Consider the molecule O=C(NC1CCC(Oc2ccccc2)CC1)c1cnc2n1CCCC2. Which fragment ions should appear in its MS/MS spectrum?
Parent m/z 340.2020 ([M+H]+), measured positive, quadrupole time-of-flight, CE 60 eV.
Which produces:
mz,intensity,formula
81.045,26,C4H5N2+
122.084,100,C7H10N2+
123.092,66,C7H11N2+
149.072,58,C8H9N2O+
163.123,27,
166.098,47,C8H12N3O+
204.114,25,C11H14N3O+
246.161,29,C14H20N3O+
